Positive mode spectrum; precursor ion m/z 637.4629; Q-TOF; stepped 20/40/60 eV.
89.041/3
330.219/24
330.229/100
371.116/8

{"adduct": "[2M+Na]+", "neutral_mass": "307.2372", "formula": "C16H29N5O", "rdbe": "5", "smiles": "CC(CNC(=O)c1cnn(C(C)(C)C)c1)N1CCN(C)CC1"}
